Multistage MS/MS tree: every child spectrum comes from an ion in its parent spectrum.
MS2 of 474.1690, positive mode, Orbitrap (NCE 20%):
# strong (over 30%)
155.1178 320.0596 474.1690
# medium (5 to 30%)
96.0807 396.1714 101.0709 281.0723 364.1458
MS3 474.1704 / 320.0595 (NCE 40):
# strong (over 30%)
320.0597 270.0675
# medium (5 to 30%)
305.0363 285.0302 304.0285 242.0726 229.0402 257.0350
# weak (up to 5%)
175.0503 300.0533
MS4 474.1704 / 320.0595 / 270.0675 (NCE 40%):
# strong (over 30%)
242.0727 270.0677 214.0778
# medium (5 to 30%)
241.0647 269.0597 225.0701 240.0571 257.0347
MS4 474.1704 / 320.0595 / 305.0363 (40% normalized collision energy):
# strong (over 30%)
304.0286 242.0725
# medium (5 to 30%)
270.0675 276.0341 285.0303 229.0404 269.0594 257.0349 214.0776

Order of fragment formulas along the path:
C23H26ClFN5O3+, minus C8H14N2O gives C15H12ClFN3O2+, minus CH3Cl gives C14H9FN3O2+
C23H26ClFN5O3+, minus C8H14N2O gives C15H12ClFN3O2+, minus CH3 gives C14H9ClFN3O2+
Adduct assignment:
[M+H]+
Molecular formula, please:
C23H25ClFN5O3
Chemical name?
Sapitinib
Report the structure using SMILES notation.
C1CN(CC(=O)NC)CCC1Oc1cc2c(Nc3cccc(Cl)c3F)ncnc2cc1OC
